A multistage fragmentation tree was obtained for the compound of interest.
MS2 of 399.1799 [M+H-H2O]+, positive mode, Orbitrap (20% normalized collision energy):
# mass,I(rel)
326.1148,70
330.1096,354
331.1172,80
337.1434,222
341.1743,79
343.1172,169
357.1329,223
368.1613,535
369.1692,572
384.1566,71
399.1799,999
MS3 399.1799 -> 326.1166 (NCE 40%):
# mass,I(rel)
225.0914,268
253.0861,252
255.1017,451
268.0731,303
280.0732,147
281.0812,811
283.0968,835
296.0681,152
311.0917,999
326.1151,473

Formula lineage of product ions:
C23H27O6+ -(C4H9O)-> C19H18O5+
MolecularFormula: C23H28O7. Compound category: Phenylpropanoids and polyketides / Tannins. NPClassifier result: Shikimates and Phenylpropanoids; Lignans; Dibenzocyclooctadienes lignans. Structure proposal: COc1cc2c(c(OC)c1OC)-c1c(cc3c(c1OC)OCO3)CC(C)C(C)C2O. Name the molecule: Gomisin O. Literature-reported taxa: Schisandra chinensis, Schisandra sphenanthera, Schisandra neglecta, Schisandra wilsoniana and others.
